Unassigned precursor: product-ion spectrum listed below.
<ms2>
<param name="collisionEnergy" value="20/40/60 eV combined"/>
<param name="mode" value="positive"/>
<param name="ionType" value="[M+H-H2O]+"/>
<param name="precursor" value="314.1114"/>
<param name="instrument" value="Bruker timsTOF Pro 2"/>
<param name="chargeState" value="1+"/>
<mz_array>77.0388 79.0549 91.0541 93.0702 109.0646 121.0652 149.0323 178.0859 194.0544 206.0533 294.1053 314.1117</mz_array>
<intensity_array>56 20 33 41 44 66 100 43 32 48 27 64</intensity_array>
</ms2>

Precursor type [M+H-H2O]+; M(neutral) = 314.1114 + 17.0033 = 331.1147 Da.
Within 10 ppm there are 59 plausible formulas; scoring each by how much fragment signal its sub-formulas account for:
C15H20F2NO3P -0.6 ppm, 100%
C14H16F3N3O3 +0.9 ppm, 100%
C9H17ClF3N7O +3.5 ppm, 100%
Tied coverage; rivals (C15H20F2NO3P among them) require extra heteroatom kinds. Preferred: C14H16F3N3O3, +0.9 ppm, RDBE 7.
Given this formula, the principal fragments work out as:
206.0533 C7H7F3N3O+, loss of C7H8O
178.0859 C10H12NO2+, loss of C4H3F3N2
149.0323 C5H4F3N2+, loss of C9H11NO2
121.0652 C8H9O+, loss of C6H6F3N3O
109.0646 C7H9O+, loss of C7H6F3N3O
93.0702 C7H9+, loss of C7H6F3N3O2
77.0388 C6H5+, loss of C8H10F3N3O2
Substructures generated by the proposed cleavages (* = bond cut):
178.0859 *CC(=O)N1CCC2(CC1)CC2C(*)=O
149.0323 *Cn1ccc(C(F)(F)F)n1
ID: O=C(O)C1CC12CCN(C(=O)Cn1ccc(C(F)(F)F)n1)CC2  FORMULA: C14H16F3N3O3
